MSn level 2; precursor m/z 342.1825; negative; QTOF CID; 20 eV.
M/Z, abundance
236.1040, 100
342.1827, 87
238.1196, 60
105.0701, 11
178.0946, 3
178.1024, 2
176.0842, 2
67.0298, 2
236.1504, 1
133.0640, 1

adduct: [M-H]-
formula: C19H25N3O3
fragments: 238.1196 C11H16N3O3-; 236.1040 C11H14N3O3-; 105.0701 C8H9-
groups: amide, alcohol, benzene ring, pyrazole
smiles: Cc1ccccc1COCC(=O)NC1CC(Cn2cccn2)CC1O
